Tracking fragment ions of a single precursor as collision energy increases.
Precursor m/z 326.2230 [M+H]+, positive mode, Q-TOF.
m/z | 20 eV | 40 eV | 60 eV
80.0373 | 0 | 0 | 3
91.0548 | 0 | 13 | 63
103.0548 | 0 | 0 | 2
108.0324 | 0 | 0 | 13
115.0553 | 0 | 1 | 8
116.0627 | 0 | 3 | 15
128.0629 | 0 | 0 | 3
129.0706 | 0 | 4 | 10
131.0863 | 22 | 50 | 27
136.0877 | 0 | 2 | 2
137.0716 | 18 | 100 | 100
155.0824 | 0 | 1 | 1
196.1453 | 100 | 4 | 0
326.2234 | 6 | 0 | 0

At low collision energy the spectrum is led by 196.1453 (C10H18N3O+); at high energy, 137.0716 (C7H9N2O+) takes over.
- What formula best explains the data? C20H27N3O
- Give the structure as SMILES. CCCc1cc(C(=O)N(CCC)C2CCc3ccccc3C2)[nH]n1
